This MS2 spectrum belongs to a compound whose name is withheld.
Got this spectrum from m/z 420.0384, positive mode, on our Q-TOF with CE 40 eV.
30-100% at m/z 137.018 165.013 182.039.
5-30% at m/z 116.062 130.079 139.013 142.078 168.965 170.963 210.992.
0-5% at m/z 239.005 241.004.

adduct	[M+H]+
formula	C18H18BrN3O2S
smiles	N(C(=O)Cc1cn2ccsc2n1)C1(c2cccc(Br)c2)CCOCC1
